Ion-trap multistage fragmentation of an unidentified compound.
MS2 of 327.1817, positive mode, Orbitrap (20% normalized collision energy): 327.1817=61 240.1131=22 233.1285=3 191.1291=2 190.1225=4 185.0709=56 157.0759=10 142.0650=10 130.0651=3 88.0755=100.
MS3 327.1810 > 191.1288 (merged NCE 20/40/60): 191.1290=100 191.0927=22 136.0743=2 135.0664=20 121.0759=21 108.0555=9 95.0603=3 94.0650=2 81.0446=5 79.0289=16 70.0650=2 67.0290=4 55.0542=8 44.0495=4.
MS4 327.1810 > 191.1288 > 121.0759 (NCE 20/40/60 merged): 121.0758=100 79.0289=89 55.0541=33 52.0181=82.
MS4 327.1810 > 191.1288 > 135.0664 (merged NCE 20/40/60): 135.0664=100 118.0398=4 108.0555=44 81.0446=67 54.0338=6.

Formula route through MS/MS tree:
C18H23N4O2+ -(C8H8O2)-> C10H15N4+ -(C4H8)-> C6H7N4+
- Ionized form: [M+H]+
- Molecular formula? C18H22N4O2
- Compound: 2-ethyl-5-{[2-(morpholin-4-yl)-2-phenylethyl]amino}-1,3-oxazole-4-carbonitrile
- Annotated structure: CCc1nc(C#N)c(NCC(c2ccccc2)N2CCOCC2)o1
